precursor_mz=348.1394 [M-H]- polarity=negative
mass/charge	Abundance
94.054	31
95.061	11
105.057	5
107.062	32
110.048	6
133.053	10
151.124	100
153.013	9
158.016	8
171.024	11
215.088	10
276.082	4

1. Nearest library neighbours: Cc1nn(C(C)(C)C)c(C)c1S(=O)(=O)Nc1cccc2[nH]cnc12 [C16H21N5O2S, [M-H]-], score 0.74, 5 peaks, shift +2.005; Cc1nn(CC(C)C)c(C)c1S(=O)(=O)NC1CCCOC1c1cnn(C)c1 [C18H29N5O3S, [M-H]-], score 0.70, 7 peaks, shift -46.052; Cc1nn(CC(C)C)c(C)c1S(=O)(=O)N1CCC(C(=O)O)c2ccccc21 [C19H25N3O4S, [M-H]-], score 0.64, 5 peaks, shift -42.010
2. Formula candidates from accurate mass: C17H23N3O3S (+1.9 ppm), C15H25F2N3S2 (+2.5 ppm), C9H19F4N7O3 (-5.4 ppm), C17H23F4NS (-5.9 ppm); 61 CHNOPSFCl formulas within 10 ppm
3. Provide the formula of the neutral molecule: C17H23N3O3S
4. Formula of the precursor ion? C17H22N3O3S-
5. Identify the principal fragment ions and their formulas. 276.082 C13H14N3O2S-; 153.013 C6H5N2OS-; 151.124 C9H15N2-; 133.053 C8H7NO-; 107.062 C6H7N2-; 95.061 C5H7N2-; 94.054 C5H6N2-
6. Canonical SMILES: C1OCc2ccc(NS(=O)(=O)c3c(C)nn(CC(C)C)c3C)cc21
7. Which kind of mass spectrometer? Bruker timsTOF Pro 2
8. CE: 60 eV
9. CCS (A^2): 183.8
